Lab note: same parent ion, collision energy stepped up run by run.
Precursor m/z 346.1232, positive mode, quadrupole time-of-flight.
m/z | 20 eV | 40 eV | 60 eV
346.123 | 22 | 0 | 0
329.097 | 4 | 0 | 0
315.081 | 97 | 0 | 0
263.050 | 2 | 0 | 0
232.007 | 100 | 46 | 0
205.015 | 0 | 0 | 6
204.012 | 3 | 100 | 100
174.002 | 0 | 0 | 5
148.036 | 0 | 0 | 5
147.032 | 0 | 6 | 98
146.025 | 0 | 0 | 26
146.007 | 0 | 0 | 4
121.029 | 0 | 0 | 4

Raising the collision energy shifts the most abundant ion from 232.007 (C11H6NO3S+) to 204.012 (C10H6NO2S+).
1. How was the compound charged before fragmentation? [M+H]+
2. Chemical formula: C17H19N3O3S
3. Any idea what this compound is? N-(2-amino-1-cyclopropylethyl)-2-(1,3-dioxaindan-5-yl)-N-methyl-1,3-thiazole-5-carboxamide
4. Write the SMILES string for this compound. CN(C(=O)c1cnc(-c2ccc3c(c2)OCO3)s1)C(CN)C1CC1
